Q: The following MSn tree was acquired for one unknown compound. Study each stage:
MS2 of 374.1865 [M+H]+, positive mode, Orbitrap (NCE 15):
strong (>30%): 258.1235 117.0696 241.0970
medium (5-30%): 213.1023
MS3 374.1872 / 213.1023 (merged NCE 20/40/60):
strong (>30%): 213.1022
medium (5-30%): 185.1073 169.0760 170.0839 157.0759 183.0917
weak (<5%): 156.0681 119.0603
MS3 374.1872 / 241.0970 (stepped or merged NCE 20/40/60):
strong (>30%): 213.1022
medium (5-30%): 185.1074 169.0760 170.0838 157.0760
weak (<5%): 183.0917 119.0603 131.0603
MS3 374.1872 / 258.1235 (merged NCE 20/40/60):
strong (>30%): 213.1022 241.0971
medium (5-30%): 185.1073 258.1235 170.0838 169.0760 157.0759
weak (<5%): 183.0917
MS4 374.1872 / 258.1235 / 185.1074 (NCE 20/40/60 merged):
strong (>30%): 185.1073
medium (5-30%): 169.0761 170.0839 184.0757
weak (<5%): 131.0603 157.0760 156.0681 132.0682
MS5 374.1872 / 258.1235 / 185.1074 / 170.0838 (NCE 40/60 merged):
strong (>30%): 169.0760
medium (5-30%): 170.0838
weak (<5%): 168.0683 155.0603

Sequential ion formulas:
C23H24N3O2+, minus C10H11NO gives C13H13N2O+
C23H24N3O2+, minus C9H11N gives C14H13N2O2+
C23H24N3O2+, minus C9H8 gives C14H16N3O2+, minus C2H3NO2 gives C12H13N2+, minus CH3 gives C11H10N2+
What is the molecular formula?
C23H23N3O2
Give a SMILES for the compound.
c1cccc2c1N(CC(=O)NC1CCc3ccccc31)C(=O)C1CCCC1=N2
